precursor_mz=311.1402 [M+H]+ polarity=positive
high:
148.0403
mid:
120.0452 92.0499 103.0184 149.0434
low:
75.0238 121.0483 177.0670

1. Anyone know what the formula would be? C18H18N2O3
2. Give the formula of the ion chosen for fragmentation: C18H19N2O3+
3. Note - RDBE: 11
4. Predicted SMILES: NC(=O)c1cccc(C(=O)N2CCC(Oc3ccccc3)C2)c1
5. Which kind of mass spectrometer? Bruker timsTOF Pro 2
6. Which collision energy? 40 eV
7. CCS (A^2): 176.7
